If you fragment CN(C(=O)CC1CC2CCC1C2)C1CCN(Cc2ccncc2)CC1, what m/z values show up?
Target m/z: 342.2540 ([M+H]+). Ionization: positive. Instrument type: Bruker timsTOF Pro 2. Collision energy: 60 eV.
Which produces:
ions <- data.frame(MZ = c(65.039, 67.054, 80.050, 81.070, 84.081, 92.050, 94.066, 95.086, 106.066, 107.063, 109.102, 119.061, 121.076, 147.092, 147.105, 175.124),
  intensity = c(8, 17, 12, 5, 5, 100, 3, 4, 16, 7, 15, 9, 20, 7, 14, 53),
  ann = c("C5H5+", "C5H7+", "C5H6N+", "C6H9+", "C5H10N+", "C6H6N+", "C6H8N+", "C7H11+", "C7H8N+", NA, "C8H13+", "C7H7N2+", "C7H9N2+", "C9H11N2+", "C10H13N+", "C11H15N2+"))
CCS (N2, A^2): 186.8
